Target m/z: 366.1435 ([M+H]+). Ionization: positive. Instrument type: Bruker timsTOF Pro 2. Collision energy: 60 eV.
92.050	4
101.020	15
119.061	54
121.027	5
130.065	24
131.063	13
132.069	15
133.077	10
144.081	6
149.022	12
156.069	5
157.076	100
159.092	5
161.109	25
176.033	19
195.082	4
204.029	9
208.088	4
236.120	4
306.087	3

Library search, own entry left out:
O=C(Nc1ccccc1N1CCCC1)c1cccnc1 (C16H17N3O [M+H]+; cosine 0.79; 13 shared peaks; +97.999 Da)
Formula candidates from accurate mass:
C14H28N3O2PS2 (+0.5 ppm), C11H18F3N9S (+1.2 ppm), C10H25F2N5O3S2 (-1.3 ppm), C18H18F3N3O2 (+3.0 ppm), C13H24F4NO4P (-4.6 ppm); 88 CHNOPSFCl formulas within 10 ppm
Empirical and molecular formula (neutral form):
C18H18F3N3O2
Major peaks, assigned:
176.033 C7H5F3NO+, 157.076 C10H9N2+, 130.065 C9H8N+
Ring/double-bond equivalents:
10
Which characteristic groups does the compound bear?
amide, aniline nitrogen, benzene ring, pyridine, pyrrolidine, trifluoromethyl
Q: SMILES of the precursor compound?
c1(OCC(F)(F)F)cc(C(=O)Nc2ccccc2N2CCCC2)ccn1
